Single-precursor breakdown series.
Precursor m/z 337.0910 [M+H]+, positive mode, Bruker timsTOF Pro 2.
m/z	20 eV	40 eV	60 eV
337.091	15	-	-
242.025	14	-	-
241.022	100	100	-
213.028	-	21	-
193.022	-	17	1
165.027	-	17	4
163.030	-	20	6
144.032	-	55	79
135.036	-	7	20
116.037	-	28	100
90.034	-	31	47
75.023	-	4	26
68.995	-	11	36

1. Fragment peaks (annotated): 213.028 C9H4F3N2O+, 144.032 C8H4N2O+, 116.037 C7H4N2+, 75.023 C6H3+, 68.995 CF3+
2. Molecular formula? C15H11F3N4O2
3. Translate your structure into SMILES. FC(F)(F)c1nc(-c2ccc(-c3nc(CC4CC4)no3)cc2)no1
